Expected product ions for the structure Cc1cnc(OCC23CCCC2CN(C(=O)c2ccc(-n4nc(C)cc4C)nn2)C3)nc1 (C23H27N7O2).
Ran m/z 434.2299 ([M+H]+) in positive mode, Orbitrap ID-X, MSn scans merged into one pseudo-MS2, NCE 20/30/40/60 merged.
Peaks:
Low, below 5%: 65.038 | Mid, 5-30%: 67.054 / 79.054 / 91.054 / 95.060 / 107.085 / 111.055 / 122.071 / 145.076 / 173.071 / 201.077 / 218.104 / 230.104 / 434.229 | High, above 30% of base peak: 219.088 / 324.181
